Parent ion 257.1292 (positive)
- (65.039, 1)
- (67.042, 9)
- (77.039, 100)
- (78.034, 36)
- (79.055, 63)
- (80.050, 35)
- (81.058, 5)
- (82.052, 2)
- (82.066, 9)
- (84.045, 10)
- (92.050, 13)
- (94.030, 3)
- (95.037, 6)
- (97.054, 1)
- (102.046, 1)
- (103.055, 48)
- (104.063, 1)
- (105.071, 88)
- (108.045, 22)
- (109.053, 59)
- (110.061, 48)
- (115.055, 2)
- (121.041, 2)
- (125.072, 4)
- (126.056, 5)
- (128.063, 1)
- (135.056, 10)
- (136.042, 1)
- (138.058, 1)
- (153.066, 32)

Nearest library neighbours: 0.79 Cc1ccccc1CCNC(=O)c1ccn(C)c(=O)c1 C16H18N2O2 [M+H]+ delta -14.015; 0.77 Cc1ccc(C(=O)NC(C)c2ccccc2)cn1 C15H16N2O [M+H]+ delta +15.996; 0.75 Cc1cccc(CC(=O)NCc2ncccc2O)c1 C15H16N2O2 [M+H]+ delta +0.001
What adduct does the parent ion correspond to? [M+H]+
Suggest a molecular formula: C15H16N2O2
Identify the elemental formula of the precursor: C15H17N2O2+
Which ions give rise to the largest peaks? 110.061 C6H8NO+; 109.053 C6H7NO+; 105.071 C8H9+; 103.055 C8H7+; 80.050 C5H6N+; 79.055 C6H7+; 78.034 C5H4N+; 77.039 C6H5+
Structure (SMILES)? Cc1ccccc1CNC(=O)c1ccn(C)c(=O)c1
MS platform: Bruker timsTOF Pro 2
Which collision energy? 60 eV
Collision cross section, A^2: 166.7
